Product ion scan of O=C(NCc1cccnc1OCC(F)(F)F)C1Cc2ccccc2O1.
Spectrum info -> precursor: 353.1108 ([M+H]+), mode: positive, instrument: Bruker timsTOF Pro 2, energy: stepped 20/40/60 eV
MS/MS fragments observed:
```
190.048 : 1.000 C8H7F3NO+;
353.111 : 0.585 C17H16F3N2O3+;
92.050 : 0.277;
162.053 : 0.077 C7H7F3N+;
91.055 : 0.069;
178.048 : 0.064 C7H7F3NO+;
123.056 : 0.051;
119.050 : 0.044 C8H7O+;
110.042 : 0.041
```
Ion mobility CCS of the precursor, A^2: 173.9
